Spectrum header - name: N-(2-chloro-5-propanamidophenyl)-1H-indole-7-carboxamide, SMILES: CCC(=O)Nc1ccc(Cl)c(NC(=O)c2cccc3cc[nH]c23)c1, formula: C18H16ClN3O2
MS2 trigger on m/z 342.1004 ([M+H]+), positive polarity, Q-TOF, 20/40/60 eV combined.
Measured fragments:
89.039 <74>;
116.050 <612> = C8H6N+;
118.065 <58> = C8H8N+;
144.045 <999> = C9H6NO+;
324.090 <21> = C18H15ClN3O+;
342.101 <23> = C18H17ClN3O2+
Ion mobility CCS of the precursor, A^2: 181.1
